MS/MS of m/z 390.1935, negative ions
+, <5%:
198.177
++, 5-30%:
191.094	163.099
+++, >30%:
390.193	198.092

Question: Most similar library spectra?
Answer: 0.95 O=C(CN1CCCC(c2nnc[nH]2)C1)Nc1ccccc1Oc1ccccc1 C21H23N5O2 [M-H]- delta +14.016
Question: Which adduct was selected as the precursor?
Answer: [M-H]-
Question: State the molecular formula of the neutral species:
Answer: C22H25N5O2
Question: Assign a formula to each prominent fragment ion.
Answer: 198.092 C13H12NO-, 191.094 C9H11N4O-, 163.099 C8H11N4-
Question: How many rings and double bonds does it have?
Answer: 13
Question: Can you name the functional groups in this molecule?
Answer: amide, tertiary amine, benzene ring, piperidine
Question: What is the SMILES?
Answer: Cc1ccc(Oc2ccccc2NC(=O)CN2CCCC(c3nnc[nH]3)C2)cc1
Question: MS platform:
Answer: Bruker timsTOF Pro 2
Question: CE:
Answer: 20 eV
Question: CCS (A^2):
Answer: 191.3
